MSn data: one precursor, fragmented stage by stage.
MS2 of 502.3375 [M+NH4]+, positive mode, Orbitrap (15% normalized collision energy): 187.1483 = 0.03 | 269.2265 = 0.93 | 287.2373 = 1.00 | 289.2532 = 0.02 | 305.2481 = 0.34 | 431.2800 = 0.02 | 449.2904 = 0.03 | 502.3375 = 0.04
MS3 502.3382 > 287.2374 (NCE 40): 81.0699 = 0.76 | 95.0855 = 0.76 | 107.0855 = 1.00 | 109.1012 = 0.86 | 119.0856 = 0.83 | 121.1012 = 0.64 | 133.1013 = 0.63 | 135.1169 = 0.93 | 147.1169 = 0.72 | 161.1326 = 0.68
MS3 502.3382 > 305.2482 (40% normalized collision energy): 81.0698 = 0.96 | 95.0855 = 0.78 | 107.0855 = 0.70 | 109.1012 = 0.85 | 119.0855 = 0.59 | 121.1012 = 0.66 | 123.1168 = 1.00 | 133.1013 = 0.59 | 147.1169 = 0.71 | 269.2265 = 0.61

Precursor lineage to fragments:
C26H48NO8+ -(C6H17NO7)-> C20H31O+
C26H48NO8+ -(C6H15NO6)-> C20H33O2+
1. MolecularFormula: C26H44O8
2. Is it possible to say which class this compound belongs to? Terpene glycosides
3. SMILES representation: C=C1C(OC2OC(CO)C(O)C(O)C2O)CC2C(C)(C)C(O)CCC2(C)C1CCC(C)=CCO
